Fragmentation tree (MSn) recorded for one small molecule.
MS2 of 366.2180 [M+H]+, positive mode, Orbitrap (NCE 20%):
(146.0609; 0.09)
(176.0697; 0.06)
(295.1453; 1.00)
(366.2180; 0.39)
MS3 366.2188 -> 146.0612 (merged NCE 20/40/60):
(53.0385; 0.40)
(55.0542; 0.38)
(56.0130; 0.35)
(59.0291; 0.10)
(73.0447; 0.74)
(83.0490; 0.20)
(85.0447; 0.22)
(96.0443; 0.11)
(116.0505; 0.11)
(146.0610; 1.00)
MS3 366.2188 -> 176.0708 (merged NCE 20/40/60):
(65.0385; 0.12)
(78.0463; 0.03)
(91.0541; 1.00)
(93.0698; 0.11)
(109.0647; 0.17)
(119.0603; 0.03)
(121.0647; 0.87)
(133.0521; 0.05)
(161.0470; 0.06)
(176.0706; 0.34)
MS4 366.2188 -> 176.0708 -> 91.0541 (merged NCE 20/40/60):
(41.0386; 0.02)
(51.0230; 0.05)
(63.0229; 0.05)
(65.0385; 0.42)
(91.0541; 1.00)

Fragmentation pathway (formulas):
C19H29FN3O3+ -(C13H20N2O)-> C6H9FNO2+
C19H29FN3O3+ -(C9H19FN2O)-> C10H10NO2+ -(C3H3NO2)-> C7H7+
Formula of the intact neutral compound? C19H28FN3O3
SMILES: COc1ccccc1C(CNC(=O)N1CCC(F)(CO)C1)N1CCCC1
